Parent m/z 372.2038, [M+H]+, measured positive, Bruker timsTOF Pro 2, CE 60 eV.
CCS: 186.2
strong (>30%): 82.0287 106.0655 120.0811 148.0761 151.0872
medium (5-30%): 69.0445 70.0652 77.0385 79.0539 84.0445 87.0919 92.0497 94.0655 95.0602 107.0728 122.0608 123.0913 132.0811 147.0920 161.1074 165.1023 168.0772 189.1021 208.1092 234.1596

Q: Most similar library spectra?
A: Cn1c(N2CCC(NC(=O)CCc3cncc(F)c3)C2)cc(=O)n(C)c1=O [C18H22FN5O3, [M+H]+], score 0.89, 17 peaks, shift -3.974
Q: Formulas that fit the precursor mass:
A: C19H25N5O3 (+2.1 ppm), C17H27F2N5S (+2.7 ppm), C10H30N9O2PS (-4.2 ppm); 50 CHNOPSFCl formulas within 10 ppm
Q: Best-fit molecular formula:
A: C19H25N5O3
Q: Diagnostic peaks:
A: 70.0652 = pyrrolinium (proline/pyrrolidine immonium)
Q: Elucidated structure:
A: Cc1cncc(CCC(=O)NC2CCN(c3cc(=O)n(C)c(=O)n3C)C2)c1
